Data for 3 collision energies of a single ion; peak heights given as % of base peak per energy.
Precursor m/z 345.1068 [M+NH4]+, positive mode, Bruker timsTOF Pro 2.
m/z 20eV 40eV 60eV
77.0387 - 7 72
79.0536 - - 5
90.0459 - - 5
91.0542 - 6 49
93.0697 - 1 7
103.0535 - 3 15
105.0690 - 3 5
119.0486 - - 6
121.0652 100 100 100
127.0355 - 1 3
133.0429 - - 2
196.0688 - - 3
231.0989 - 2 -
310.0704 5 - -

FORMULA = C15H15F2NO3S
SMILES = Cc1cc(F)c(S(=O)(=O)NCc2cccc(CO)c2)cc1F
